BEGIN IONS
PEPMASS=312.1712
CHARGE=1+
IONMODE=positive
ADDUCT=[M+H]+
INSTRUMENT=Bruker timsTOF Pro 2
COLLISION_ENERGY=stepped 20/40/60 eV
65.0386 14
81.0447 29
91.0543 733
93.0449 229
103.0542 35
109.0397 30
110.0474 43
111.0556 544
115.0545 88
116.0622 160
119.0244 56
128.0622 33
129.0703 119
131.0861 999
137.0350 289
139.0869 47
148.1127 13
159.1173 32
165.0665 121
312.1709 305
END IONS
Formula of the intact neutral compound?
C18H21N3O2
Can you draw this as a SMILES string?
CCOc1ncccc1NC(=O)NC(c1ccccc1)C1CC1
